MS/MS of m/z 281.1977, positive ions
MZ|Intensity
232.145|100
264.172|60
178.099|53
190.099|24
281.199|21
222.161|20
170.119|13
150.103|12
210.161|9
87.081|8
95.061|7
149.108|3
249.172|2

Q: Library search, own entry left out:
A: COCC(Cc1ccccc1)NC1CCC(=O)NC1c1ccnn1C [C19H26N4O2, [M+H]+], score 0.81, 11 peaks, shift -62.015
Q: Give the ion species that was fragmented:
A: [M+H]+
Q: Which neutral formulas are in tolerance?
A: C14H24N4O2 (+1.8 ppm), C12H29N2O3P (-4.1 ppm), C13H28O6 (+6.5 ppm); 6 CHNOPSFCl formulas within 10 ppm
Q: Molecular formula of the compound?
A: C14H24N4O2
Q: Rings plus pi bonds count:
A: 5
Q: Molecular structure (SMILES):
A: CCC(COC)NC1CCC(=O)NC1c1ccnn1C
Q: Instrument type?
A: Bruker timsTOF Pro 2
Q: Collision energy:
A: 20 eV
Q: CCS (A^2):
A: 166.6
